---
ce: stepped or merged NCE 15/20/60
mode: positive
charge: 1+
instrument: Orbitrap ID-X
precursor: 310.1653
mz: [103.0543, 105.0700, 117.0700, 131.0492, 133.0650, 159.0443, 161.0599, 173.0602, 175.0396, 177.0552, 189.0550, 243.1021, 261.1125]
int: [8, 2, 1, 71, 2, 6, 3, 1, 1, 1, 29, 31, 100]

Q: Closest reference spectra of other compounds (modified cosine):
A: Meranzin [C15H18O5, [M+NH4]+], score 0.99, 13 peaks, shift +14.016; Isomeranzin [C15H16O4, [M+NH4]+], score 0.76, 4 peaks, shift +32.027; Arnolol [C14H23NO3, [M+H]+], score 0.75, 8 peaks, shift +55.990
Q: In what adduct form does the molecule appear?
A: [M+NH4]+
Q: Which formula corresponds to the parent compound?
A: C16H20O5
Q: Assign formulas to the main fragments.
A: 261.1125 C15H17O4+, 243.1021 C15H15O3+, 189.0550 C11H9O3+, 131.0492 C9H7O+, 103.0543 C8H7+
Q: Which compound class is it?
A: Phenylpropanoids and polyketides / Coumarins and derivatives
Q: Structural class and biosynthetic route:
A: Shikimates and Phenylpropanoids / Coumarins / Simple coumarins
Q: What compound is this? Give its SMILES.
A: COc1ccc2ccc(=O)oc2c1CC(O)C(C)(C)OC
Q: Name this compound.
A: 8-(2-hydroxy-3-methoxy-3-methylbutyl)-7-methoxychromen-2-one
